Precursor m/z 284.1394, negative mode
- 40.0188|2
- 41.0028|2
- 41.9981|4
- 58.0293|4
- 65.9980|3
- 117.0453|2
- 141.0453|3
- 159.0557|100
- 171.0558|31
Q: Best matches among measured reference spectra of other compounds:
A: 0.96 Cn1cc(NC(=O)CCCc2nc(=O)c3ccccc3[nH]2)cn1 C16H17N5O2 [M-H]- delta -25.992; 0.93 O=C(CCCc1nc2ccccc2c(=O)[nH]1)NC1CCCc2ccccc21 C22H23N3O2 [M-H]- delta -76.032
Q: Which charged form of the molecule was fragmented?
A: [M-H]-
Q: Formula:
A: C16H19N3O2
Q: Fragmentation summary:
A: 171.0558 C10H7N2O-, 159.0557 C9H7N2O-, 58.0293 C2H4NO-
Q: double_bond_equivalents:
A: 9
Q: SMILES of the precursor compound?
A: CC1CC1NC(=O)CCCc1nc2ccccc2c(=O)[nH]1
Q: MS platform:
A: Orbitrap ID-X
Q: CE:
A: NCE 60%
